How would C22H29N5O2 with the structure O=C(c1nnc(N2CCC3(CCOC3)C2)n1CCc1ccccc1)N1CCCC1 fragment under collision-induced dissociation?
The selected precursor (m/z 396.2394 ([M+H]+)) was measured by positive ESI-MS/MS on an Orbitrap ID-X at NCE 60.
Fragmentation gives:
70.0651 2.1 [C4H8N+]
72.0807 13.6 [C4H10N+]
77.0386 2.3 [C6H5+]
79.0542 13.1 [C6H7+]
81.0698 3.3 [C6H9+]
95.0491 4.8 [C6H7O+]
103.0542 8.8 [C8H7+]
105.0699 100.0 [C8H9+]
141.0408 6.7
194.1039 13.5 [C8H12N5O+]
221.1039 3.1 [C10H13N4O2+]
239.1142 31.3
292.1774 11.9 [C14H22N5O2+]
